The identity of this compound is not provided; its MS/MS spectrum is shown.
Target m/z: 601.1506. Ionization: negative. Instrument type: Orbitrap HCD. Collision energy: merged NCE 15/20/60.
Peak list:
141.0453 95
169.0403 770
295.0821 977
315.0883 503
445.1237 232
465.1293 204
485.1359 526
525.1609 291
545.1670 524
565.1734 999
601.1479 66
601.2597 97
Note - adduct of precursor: [M+Cl]-. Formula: C27H25F3N8OS. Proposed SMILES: N#Cc1cc2cc(CN3CCC(Nc4ncnc5sc(CC(F)(F)F)cc45)CC3)c(O)cc2n1Cc1cn[nH]c1.
